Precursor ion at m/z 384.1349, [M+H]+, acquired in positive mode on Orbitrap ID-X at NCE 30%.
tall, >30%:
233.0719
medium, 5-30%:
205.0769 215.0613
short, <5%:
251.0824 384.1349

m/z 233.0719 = C12H10FN2O2+. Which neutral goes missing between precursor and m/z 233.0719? C8H9NO2. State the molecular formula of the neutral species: C20H18FN3O4. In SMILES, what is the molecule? CCOc1cn(-c2ccc(F)cc2)nc1C(=O)Nc1ccc2c(c1)OCCO2.
